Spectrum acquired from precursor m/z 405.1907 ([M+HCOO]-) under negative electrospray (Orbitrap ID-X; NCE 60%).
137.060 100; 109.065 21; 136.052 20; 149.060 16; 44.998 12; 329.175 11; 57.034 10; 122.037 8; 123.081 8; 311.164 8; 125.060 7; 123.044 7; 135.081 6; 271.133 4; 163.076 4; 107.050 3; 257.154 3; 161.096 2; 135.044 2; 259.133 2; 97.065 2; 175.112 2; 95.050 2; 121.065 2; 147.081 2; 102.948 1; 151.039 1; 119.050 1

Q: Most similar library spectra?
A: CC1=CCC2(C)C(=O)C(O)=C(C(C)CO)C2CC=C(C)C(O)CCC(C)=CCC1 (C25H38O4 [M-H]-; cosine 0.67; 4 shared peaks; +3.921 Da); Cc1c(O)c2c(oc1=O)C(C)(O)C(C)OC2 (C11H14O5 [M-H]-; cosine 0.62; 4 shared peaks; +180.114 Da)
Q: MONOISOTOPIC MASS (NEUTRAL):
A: 360.1937
Q: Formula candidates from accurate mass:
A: C14H25FN6O4 (+1.0 ppm), C11H30Cl2N8O (+1.5 ppm), C21H28O5 (-3.3 ppm), C9H26ClFN10O2 (+3.4 ppm), C15H26F2N6S (+4.8 ppm); 26 CHNOPSFCl formulas within 5 ppm
Q: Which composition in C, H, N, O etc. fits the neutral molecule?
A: C21H28O5
Q: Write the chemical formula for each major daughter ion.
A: 329.175 C20H25O4-; 149.060 C9H9O2-; 137.060 C8H9O2-; 136.052 C8H8O2-; 109.065 C7H9O-
Q: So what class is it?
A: Steroids and steroid derivatives / Hydroxysteroids
Q: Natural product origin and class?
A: Terpenoids / Steroids
Q: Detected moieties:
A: ketone; alcohol; steroid-type tetracycle
Q: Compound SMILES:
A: CC12CCC(=O)C=C1CCC1C2C(=O)CC2(C)C1CCC2(O)C(=O)CO
Q: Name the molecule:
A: cortisone
Q: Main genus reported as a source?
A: Homo
